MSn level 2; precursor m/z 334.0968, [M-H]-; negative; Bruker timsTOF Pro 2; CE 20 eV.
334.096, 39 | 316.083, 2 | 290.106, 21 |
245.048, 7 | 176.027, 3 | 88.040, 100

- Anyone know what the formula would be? C16H18ClN3O3
- Does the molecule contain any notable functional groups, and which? carboxylic acid; amide; benzene ring; pyrazole; aryl chloride
- Propose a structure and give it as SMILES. Cc1nn(-c2ccc(Cl)cc2)c(C)c1CC(=O)N(C)CC(=O)O
